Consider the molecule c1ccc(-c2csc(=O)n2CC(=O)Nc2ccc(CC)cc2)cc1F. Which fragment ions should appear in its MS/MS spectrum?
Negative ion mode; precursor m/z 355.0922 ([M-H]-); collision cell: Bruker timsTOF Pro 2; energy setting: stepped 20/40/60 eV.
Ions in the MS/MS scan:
m/z:
121.046, 148.057, 151.003, 178.013, 180.030, 194.009, 208.023, 355.092
RelativeIntensity:
7, 15, 17, 8, 31, 9, 100, 71
CCS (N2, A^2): 188.5
